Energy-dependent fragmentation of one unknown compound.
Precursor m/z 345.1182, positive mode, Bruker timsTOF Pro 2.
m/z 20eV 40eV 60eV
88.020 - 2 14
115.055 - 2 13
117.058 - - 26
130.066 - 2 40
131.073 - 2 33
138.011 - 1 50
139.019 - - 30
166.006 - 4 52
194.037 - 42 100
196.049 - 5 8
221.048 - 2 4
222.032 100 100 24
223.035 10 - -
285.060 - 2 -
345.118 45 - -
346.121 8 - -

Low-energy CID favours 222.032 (C11H9ClNO2+), whereas high-energy CID favours 194.037 (C10H9ClNO+).
Adduct: [M+H]+
Fragments: 222.032 C11H9ClNO2+, 194.037 C10H9ClNO+, 138.011 C7H5ClN+, 131.073 C9H9N+, 130.066 C9H8N+, 117.058 C8H7N+, 115.055 C6H8FO+, 88.020 C3H3FNO+
Formula: C16H19ClF2N2O2
Name: 2-chloro-N-(2,2-difluoroethyl)-5-(2-oxopyrrolidin-1-yl)-N-propylbenzamide
Smiles: CCCN(CC(F)F)C(=O)c1cc(N2CCCC2=O)ccc1Cl
